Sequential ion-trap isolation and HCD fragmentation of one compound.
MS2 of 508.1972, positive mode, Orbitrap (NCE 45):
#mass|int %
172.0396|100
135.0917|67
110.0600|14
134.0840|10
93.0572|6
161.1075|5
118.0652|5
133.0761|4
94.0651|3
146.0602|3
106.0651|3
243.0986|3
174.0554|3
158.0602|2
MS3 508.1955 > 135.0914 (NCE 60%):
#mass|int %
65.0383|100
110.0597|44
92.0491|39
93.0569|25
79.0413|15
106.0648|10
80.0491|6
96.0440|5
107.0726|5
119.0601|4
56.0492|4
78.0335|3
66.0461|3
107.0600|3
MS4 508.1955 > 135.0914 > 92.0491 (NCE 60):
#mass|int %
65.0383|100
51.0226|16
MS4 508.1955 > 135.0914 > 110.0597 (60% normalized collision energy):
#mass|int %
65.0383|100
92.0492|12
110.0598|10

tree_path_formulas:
C27H25F3N5O2+ -(C19H14F3N3O2)-> C8H11N2+ -(C2H5N)-> C6H6N+
1. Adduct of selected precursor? [M+H]+
2. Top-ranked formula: C27H24F3N5O2
3. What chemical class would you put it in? Anilides
4. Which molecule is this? SPHINX31
5. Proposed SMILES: O=C(Nc1cc(C(F)(F)F)ccc1N1CCN(Cc2ccccn2)CC1)c1ccc(-c2ccncc2)o1
